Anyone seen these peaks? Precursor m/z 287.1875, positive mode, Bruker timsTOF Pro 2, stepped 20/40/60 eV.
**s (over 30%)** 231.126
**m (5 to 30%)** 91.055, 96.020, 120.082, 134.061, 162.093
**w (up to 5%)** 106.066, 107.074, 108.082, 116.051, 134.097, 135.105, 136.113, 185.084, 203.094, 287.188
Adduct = [M+H]+
Candidate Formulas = C13H23FN4O2 (-1.0 ppm), C14H27N2O2P (-2.8 ppm), C16H22N4O (+3.0 ppm); 11 CHNOPSFCl formulas within 10 ppm
Formula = C16H22N4O
Fragments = 231.126 C12H15N4O+; 134.061 C8H8NO+; 96.020 C3H2N3O+
Neutral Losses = C4H8 (butene) to 231.126
Smiles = CCN(C(=O)c1ncn(C(C)(C)C)n1)c1ccccc1C
